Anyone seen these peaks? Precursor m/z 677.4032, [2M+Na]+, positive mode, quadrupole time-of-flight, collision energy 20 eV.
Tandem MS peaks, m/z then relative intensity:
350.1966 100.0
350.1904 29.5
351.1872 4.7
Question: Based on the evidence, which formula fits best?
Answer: C18H25N5O
